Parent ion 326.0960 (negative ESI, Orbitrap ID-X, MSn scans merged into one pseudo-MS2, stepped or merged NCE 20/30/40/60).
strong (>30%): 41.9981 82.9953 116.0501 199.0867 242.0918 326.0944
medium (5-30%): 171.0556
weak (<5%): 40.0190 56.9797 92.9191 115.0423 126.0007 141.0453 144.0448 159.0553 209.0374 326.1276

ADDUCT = [M-H]-
NEUTRAL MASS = 327.1041
FORMULA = C17H17N3O2S
FRAGMENTS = 242.0918 C13H12N3O2-, 199.0867 C12H11N2O-, 171.0556 C10H7N2O-, 141.0453 C9H5N2-, 116.0501 C8H6N-, 82.9953 C4H3S-, 41.9981 CNO-
DIAGNOSTIC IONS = 41.9981 = cyanate
GROUPS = amide, benzene ring, indole, thiophene
SMILES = O=C(NCCCNC(=O)c1cccs1)c1cc2ccccc2[nH]1
